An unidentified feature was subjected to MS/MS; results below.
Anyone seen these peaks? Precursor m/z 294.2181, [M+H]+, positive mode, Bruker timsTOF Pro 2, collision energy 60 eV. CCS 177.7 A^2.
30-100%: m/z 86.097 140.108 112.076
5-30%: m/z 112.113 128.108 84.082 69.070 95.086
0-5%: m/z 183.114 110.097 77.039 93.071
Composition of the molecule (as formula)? C16H27N3O2. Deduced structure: C1(CCNC(=O)NCCC(=O)N2CCCCC2)=CCCC1.
